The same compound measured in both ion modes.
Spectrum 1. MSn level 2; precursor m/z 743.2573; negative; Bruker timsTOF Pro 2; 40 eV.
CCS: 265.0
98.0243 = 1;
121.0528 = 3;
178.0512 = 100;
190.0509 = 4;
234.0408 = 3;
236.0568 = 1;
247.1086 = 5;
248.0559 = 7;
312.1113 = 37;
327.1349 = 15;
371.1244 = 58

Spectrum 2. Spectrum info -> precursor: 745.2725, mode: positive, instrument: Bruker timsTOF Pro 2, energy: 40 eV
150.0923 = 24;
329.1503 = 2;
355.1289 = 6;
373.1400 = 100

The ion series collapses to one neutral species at 372.1323 from 743.2573 as [2M-H]-, 372.1326 from 745.2725 as [2M+H]+.
1. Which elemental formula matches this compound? C19H20N2O6
2. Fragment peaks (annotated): from the [2M+H]+ precursor, 373.1400 C19H21N2O6+; 355.1289 C19H19N2O5+; 150.0923 C9H12NO+
3. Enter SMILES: COc1ccc(C)cc1N1CC(C(=O)NCc2ccc(C(=O)O)o2)CC1=O
4. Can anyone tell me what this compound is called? 5-({[1-(2-methoxy-5-methylphenyl)-5-oxopyrrolidin-3-yl]formamido}methyl)furan-2-carboxylic acid
